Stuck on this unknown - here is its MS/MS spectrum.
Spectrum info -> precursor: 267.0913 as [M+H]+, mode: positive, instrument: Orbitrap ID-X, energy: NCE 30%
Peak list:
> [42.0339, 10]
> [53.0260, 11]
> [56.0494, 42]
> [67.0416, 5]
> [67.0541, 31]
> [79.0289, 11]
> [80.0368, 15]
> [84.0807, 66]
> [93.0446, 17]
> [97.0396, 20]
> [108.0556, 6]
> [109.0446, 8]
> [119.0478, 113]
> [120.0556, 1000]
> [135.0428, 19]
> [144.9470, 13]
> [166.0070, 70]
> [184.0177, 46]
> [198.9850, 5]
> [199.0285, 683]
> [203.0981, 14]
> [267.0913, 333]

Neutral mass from [M+H]+: 267.0913 - 1.0073 = 266.0840 Da.
Only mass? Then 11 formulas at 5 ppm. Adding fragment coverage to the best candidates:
C9H8F2N8 +0.1 ppm, 91%
C11H14N4O2S +1.0 ppm, 98%
C9H16FN2O4P +3.2 ppm, 47%
C6H9F3N8O -4.2 ppm, 63%
C6H15ClN8S +4.3 ppm, 47%
C11H14N4O2S accounts for m/z 166.0070 as C6H4N3OS+, something the runner-up C9H8F2N8 cannot do.
Assigned: C11H14N4O2S; ppm error +1.0; rings + double bonds 7.
Fragment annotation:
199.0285 C6H7N4O2S+, loss of C5H8
184.0177 C6H6N3O2S+, loss of C5H9N
166.0070 C6H4N3OS+, loss of C5H11NO
120.0556 C6H6N3+, loss of C5H9NO2S
119.0478 C6H5N3+, loss of C5H10NO2S
84.0807 C5H10N+, loss of C6H5N3O2S
56.0494 C3H6N+, loss of C8H9N3O2S
With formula C11H14N4O2S, the structure that explains the spectrum is c1(S(=O)(=O)NC2CC2CC)cnc2cccnn12.
